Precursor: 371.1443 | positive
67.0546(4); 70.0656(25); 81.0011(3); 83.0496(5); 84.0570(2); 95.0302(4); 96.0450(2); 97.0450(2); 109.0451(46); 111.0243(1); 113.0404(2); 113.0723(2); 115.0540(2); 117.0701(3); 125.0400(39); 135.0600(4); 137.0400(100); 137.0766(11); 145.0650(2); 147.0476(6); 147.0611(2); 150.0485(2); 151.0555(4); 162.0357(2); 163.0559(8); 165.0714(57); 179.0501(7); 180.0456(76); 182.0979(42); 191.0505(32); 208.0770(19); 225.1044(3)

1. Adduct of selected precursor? [M+H]+
2. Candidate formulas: C17H23FN2O4S (+2.1 ppm), C15H28FO5PS (-2.4 ppm), C10H18ClF3N10 (+3.7 ppm), C21H15FN6 (+7.6 ppm); 104 CHNOPSFCl formulas within 10 ppm
3. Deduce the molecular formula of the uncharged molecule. C17H23FN2O4S
4. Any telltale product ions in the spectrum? 109.0451 = fluorobenzyl, 70.0656 = pyrrolinium (proline/pyrrolidine immonium)
5. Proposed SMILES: CS(=O)(=O)CC1(CNC(=O)N2CCC(Oc3cccc(F)c3)C2)CC1
6. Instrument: Bruker timsTOF Pro 2
7. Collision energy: 40 eV
8. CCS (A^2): 186.9
